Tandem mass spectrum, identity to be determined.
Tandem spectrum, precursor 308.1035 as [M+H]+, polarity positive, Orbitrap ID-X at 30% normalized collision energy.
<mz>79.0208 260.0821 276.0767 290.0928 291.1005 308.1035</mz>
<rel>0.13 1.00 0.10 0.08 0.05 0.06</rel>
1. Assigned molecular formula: C17H13N3O3
2. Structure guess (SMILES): COc1ccc2[nH]c(O)c(-c3[nH]c4ccccc4c3N=O)c2c1
